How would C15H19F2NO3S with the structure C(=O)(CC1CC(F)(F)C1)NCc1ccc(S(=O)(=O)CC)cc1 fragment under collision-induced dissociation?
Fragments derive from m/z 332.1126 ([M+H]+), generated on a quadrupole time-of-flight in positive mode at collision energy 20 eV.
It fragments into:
intense (>30%): [183.048 106.065 312.104 107.050]
